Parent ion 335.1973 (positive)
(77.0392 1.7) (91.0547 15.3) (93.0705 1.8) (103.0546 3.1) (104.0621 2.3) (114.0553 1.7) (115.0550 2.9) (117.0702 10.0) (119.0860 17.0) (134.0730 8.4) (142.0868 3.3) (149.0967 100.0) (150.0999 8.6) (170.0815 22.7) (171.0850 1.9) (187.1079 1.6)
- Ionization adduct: [M+H]+
- Mass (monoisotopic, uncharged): 334.1893
- Neutral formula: C18H26N2O4
- MS2 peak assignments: 170.0815 C8H12NO3+, 149.0967 C10H13O+, 119.0860 C9H11+, 117.0702 C9H9+, 91.0547 C7H7+
- Which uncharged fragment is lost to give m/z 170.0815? C10H15NO
- Are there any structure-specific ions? 91.0547 = benzyl/tropylium
- What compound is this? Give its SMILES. COc1ccc(C)cc1C(C)NC(=O)CCC(=O)N1CCOCC1
- Which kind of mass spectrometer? Bruker timsTOF Pro 2
- Energy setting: 20/40/60 eV combined
- CCS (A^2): 189.7
